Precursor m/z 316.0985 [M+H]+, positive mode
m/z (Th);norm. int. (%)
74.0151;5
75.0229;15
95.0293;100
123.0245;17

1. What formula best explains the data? C17H14FNO4
2. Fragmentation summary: 123.0245 C7H4FO+, 95.0293 C6H4F+, 75.0229 C6H3+, 74.0151 C6H2+
3. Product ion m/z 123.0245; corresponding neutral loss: C10H11NO3
4. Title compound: methyl 4-(3-fluorobenzoyl)-3,4-dihydro-2H-1,4-benzoxazine-2-carboxylate
5. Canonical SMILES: O=C(OC)C1CN(C(=O)c2cccc(F)c2)c2ccccc2O1
6. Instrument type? Bruker timsTOF Pro 2
7. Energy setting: 60 eV
8. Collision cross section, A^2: 163.8
